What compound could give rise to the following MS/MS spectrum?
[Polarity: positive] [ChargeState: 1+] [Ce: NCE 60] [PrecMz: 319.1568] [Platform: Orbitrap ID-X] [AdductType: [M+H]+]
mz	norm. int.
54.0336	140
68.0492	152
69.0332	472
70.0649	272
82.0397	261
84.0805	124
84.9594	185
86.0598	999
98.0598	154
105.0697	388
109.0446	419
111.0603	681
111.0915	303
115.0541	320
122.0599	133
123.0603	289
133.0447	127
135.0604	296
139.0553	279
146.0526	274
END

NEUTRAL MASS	318.1492
PRECURSOR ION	C16H20FN4O2+
FRAGMENTS	111.0603 C7H8F+; 86.0598 C4H8NO+; 69.0332 C4H5O+
DIAGNOSTIC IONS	109.0446 = fluorobenzyl, 70.0649 = pyrrolinium (proline/pyrrolidine immonium)
FORMULA	C16H19FN4O2
RDBE	9
GROUPS	lactam; alcohol; benzene ring; aryl fluoride
SMILES	Cc1cc(F)ccc1C(O)Cn1cc(CN2CCCC2=O)nn1
